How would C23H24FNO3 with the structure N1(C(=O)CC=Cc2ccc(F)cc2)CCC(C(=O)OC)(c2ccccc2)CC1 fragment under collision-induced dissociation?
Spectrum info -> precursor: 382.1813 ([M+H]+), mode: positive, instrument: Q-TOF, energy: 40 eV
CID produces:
Mass      Height    annotation
-----------------------------
109.045   0.24      C7H6F+
115.055   0.16      C9H7+
135.061   1.00      C9H8F+
143.086   0.14
158.097   0.12
160.113   0.87      C11H14N+
192.082   0.29      C11H11FNO+
220.134   0.34
